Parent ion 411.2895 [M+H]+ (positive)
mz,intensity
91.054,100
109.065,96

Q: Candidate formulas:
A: C27H38O3 (+0.3 ppm), C25H40F2S (+0.8 ppm), C21H39N4O2P (+2.8 ppm), C22H38F4O2 (+3.5 ppm), C20H35FN6O2 (+4.1 ppm); 17 CHNOPSFCl formulas within 5 ppm
Q: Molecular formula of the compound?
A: C27H38O3
Q: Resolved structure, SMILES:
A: C#CC1(OC(=O)CCCCCC)CCC2C3CCC4=CC(=O)CCC4C3CCC21C
Q: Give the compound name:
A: norethisteroneenanthate
Q: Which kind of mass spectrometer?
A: Orbitrap ID-X
Q: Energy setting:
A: NCE 60%
